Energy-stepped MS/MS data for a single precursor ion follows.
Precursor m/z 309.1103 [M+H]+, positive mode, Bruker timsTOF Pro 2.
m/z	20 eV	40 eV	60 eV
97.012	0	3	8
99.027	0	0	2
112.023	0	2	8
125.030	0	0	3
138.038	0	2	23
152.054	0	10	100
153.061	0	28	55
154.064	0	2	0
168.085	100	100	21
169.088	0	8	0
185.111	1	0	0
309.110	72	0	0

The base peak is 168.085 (C9H14NS+) when the collision energy is low and 152.054 (C8H10NS+) when it is high.
{"formula": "C15H20N2OS2", "smiles": "CC(NC(=O)Cc1cccs1)c1nc(C(C)(C)C)cs1", "name": "N-[1-(4-tert-butyl-1,3-thiazol-2-yl)ethyl]-2-(thiophen-2-yl)acetamide"}
